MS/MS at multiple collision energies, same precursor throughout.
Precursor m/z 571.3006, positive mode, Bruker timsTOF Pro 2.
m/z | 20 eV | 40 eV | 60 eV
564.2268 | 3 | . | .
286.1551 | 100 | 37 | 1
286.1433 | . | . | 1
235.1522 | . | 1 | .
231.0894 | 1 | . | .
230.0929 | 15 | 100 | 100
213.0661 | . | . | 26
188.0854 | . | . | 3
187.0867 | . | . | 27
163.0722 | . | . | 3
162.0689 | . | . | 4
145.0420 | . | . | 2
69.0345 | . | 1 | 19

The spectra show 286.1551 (C16H20N3O2+) as the strongest signal at low energy, with 230.0929 (C12H12N3O2+) taking its place at high energy.
Q: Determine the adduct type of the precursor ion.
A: [2M+H]+
Q: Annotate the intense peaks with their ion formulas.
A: 286.1551 C16H20N3O2+, 230.0929 C12H12N3O2+, 213.0661 C12H9N2O2+, 187.0867 C11H11N2O+, 69.0345 C4H5O+
Q: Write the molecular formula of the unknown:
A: C16H19N3O2
Q: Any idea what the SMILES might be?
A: CC(C)(C)NC(=O)c1cccc(-c2noc(C3CC3)n2)c1
Q: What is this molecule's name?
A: N-tert-butyl-3-(5-cyclopropyl-1,2,4-oxadiazol-3-yl)benzamide
